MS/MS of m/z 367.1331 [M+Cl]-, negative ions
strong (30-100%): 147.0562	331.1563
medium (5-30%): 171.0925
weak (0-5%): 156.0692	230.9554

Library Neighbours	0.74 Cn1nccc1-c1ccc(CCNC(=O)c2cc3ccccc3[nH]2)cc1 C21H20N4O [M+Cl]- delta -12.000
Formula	C20H20N4O
Precursor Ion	C20H20ClN4O-
Smiles	Cc1ccc2oc(N3CCC(c4nc5ccccc5[nH]4)CC3)nc2c1
Instrument	Orbitrap ID-X, MSn scans merged into one pseudo-MS2
Collision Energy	NCE 15/20/40/60 merged
